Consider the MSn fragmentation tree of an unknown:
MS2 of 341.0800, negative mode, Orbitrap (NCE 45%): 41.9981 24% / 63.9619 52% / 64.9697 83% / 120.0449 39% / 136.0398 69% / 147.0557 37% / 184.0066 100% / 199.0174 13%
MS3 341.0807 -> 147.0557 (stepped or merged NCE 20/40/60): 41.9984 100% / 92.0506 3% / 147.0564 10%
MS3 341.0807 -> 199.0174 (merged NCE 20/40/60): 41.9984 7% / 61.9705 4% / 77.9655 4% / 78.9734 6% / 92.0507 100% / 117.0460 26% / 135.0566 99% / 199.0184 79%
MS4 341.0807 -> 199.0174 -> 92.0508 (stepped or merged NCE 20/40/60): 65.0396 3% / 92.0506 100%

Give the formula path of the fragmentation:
C14H17N2O6S- -(C7H10O3)-> C7H7N2O3S- -(CHNO3S)-> C6H6N-
ADDUCT: [M-H]-
FORMULA: C14H18N2O6S
SMILES: COC1(C(=O)O)CCN(S(=O)(=O)c2ccc(C(N)=O)cc2)CC1
